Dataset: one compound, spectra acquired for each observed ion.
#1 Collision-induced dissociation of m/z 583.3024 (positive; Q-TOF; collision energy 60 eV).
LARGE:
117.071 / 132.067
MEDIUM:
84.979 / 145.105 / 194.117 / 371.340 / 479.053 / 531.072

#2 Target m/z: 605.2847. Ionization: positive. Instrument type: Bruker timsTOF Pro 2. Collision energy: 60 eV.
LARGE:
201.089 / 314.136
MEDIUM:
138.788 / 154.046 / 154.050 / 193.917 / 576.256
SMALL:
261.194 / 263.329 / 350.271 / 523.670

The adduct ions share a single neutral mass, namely 291.1476 from 583.3024 as [2M+H]+, 291.1477 from 605.2847 as [2M+Na]+.
Formula: C16H21NO4
Fragments: from the [2M+H]+ precursor, 132.067 C5H10NO3+, 117.071 C9H9+
Smiles: Cc1ccc(CCC(=O)N2CCOCC2C(=O)O)c(C)c1
Name: 4-[3-(2,4-dimethylphenyl)propanoyl]morpholine-3-carboxylic acid
